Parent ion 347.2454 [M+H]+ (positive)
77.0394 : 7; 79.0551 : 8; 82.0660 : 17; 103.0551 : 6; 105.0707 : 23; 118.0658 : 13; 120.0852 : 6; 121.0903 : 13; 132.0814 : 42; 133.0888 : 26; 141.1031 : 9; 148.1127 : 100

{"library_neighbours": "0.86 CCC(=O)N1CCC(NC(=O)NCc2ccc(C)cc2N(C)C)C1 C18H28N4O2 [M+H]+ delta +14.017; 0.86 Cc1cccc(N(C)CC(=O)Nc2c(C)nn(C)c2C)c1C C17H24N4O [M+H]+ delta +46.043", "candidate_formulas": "C17H35N2O3P (-1.2 ppm), C18H35ClN2O2 (-1.7 ppm), C19H30N4O2 (+3.6 ppm), C14H28F2N8 (-6.9 ppm), C12H27FN10O (+8.1 ppm); 15 CHNOPSFCl formulas within 10 ppm", "formula": "C19H30N4O2", "diagnostic_ions": "77.0394 = phenyl", "name": "3-[(1-acetylpyrrolidin-3-yl)methyl]-1-{[2-(dimethylamino)-4-methylphenyl]methyl}-3-methylurea", "smiles": "CC(=O)N1CCC(CN(C)C(=O)NCc2ccc(C)cc2N(C)C)C1", "instrument": "Bruker timsTOF Pro 2", "collision_energy": "60 eV", "ccs": "185.3"}
